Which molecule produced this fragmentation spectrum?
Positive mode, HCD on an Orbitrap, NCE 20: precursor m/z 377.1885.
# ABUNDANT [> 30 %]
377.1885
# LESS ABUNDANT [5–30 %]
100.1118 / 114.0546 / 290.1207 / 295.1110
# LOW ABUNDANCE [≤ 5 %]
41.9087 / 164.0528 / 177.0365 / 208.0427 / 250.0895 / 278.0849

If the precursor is [M+H]+, then M = 377.1885 - 1.0073 = 376.1812 Da.
Of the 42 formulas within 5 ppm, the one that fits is C20H28N2O3S (-2.2 ppm, RDBE 8).
Fragment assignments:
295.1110 C14H19N2O3S+, loss of C6H10
290.1207 C16H20NO2S+, loss of morpholine (C4H9NO)
250.0895 C13H16NO2S+, loss of C7H13NO
114.0546 C5H8NO2+, loss of C15H21NOS
100.1118 C6H14N+, loss of C14H15NO3S
Fragment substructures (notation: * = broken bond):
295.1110 *NC(=O)C1CCc2sc(C(=O)N3CCOCC3)cc2C1
290.1207 *C(=O)c1cc2c(s1)CCC(C(=O)NC1CCCCC1)C2
250.0895 *C1CCc2sc(C(=O)N3CCOCC3)cc2C1
114.0546 *C(=O)N1CCOCC1
It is N-CYCLOHEXYL-2-(MORPHOLINE-4-CARBONYL)-4,5,6,7-TETRAHYDRO-1-BENZOTHIOPHENE-5-CARBOXAMIDE, C20H28N2O3S; SMILES string C1CCCCC1NC(=O)C1CCc2sc(C(=O)N3CCOCC3)cc2C1.
